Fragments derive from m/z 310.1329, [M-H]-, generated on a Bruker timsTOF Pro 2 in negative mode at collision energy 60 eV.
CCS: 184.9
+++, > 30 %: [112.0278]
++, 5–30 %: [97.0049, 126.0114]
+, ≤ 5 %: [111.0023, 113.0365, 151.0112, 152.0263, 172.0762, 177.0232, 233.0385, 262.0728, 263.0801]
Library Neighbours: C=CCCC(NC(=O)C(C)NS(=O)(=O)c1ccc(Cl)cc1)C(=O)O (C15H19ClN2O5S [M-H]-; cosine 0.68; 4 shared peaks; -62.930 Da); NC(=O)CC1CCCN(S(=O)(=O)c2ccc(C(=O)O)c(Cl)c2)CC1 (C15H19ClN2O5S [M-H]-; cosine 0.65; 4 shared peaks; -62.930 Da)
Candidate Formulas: C15H22ClN3O2 (+0.4 ppm), C14H22N3O3P (+1.0 ppm), C11H20F3N5S (+3.3 ppm); 28 CHNOPSFCl formulas within 10 ppm
Formula: C15H22ClN3O2
Smiles: CCNc1ccc(Cl)cc1C(=O)NC(C(=O)NC)C(C)C
